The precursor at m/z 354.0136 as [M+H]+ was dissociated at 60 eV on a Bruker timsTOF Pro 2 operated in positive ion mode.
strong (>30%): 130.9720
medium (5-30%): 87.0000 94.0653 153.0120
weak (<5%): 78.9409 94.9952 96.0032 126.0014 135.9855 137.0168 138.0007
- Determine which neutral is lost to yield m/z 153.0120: C8H8ClNOS
- Formula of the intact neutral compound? C14H12ClN3O2S2
- Substructures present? amide, thiophene, pyrimidine, aryl chloride
- Which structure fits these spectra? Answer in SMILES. CN(Cc1ccc(Cl)s1)C(=O)Cn1cnc2ccsc2c1=O
